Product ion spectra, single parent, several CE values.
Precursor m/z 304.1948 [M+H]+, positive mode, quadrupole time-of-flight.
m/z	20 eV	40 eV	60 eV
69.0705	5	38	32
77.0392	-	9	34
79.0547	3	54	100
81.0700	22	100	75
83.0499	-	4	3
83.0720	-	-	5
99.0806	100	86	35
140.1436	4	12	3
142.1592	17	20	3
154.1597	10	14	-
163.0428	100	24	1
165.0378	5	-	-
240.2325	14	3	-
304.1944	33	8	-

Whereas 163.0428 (C6H11O3S+) is the most intense fragment under gentle conditions, 79.0547 (C6H7+) prevails under harsh ones.
FORMULA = C15H29NO3S
SMILES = CCC(CC)C1CCN(S(=O)(=O)CC2CCOCC2)C1
